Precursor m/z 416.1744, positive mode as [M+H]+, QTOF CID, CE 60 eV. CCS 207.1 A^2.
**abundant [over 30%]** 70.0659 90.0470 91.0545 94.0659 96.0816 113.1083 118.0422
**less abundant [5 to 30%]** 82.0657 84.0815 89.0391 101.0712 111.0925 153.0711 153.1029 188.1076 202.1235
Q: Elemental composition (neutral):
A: C22H26ClN3O3
Q: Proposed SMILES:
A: CNC(=O)CN1CCC(NC(=O)C(Oc2ccc(Cl)cc2)c2ccccc2)CC1
